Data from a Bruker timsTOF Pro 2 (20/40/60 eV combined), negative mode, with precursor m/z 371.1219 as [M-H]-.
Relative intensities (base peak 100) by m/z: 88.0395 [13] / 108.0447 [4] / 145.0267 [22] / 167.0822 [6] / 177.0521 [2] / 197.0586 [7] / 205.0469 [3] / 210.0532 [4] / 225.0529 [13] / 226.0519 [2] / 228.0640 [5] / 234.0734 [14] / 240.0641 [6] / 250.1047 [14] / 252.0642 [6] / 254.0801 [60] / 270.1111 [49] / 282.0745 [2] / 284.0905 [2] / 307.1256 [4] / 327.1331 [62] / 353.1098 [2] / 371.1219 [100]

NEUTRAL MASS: 372.1297
PRECURSOR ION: C17H18F3N2O4-
FRAGMENTS: 327.1331 C16H18F3N2O2-, 270.1111 C14H15F3NO-, 254.0801 C13H11F3NO-, 234.0734 C13H10F2NO-, 145.0267 C7H4F3-
NEUTRAL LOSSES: CO2 (carbon dioxide) to 327.1331
FORMULA: C17H19F3N2O4
RDBE: 8
GROUPS: carboxylic acid; amide; lactam; benzene ring; trifluoromethyl
NAME: 2-(N-methyl-1-{1-methyl-6-oxo-2-[4-(trifluoromethyl)phenyl]piperidin-3-yl}formamido)acetic acid
SMILES: CN(CC(=O)O)C(=O)C1CCC(=O)N(C)C1c1ccc(C(F)(F)F)cc1
